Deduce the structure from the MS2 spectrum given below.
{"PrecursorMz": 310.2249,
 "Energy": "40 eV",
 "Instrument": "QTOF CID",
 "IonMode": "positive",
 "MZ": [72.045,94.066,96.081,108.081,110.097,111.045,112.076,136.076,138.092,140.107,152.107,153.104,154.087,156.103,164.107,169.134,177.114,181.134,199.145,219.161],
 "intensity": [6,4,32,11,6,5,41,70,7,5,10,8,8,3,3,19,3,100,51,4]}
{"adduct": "[M+H]+", "neutral_mass": "309.2165", "precursor_ion": "C15H28N5O2+", "fragments": "199.145 C10H19N2O2+; 181.134 C10H17N2O+; 136.076 C8H10NO+", "formula": "C15H27N5O2", "rdbe": "5", "groups": "amide; alcohol; tertiary amine; piperidine", "smiles": "C1(O)(CC(=O)N(C)C)CCCN(Cc2ncnn2C(C)C)C1"}
